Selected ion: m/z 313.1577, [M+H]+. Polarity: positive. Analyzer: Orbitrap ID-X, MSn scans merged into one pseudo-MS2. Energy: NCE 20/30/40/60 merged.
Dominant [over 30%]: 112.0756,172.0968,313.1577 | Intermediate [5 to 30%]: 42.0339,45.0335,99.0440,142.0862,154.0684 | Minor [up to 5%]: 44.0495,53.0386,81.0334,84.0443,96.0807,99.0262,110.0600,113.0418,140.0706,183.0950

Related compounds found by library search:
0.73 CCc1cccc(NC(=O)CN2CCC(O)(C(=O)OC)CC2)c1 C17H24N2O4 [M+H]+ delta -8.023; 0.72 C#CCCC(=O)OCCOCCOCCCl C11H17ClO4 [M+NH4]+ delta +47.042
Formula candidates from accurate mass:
C18H20F4 (+1.0 ppm), C15H24N2O3S (-1.1 ppm), C12H22F2N2O5 (+2.4 ppm), C15H22ClFN4 (-4.1 ppm); 19 CHNOPSFCl formulas within 5 ppm
Based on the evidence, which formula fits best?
C15H24N2O3S
Structure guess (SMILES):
COC1(C(=O)O)CCN(Cc2nc(C(C)(C)C)cs2)CC1
